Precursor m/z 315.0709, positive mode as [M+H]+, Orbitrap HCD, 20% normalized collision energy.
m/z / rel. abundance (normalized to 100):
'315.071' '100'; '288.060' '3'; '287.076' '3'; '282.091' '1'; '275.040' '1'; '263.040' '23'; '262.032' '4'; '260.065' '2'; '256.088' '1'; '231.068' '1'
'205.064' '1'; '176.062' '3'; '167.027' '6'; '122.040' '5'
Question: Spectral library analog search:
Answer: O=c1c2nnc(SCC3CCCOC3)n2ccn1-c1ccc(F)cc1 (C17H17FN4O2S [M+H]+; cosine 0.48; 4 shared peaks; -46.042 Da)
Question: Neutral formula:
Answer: C15H11FN4OS
Question: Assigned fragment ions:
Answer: 263.040 C11H8FN4OS+; 262.032 C11H7FN4OS+
Question: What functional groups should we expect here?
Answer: thioether; benzene ring; aryl fluoride; alkyne
Question: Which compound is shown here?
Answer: 3-(but-2-yn-1-ylsulfanyl)-7-(4-fluorophenyl)-7H,8H-[1,2,4]triazolo[4,3-a]pyrazin-8-one
Question: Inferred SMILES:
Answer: CC#CCSc1nnc2c(=O)n(-c3ccc(F)cc3)ccn12
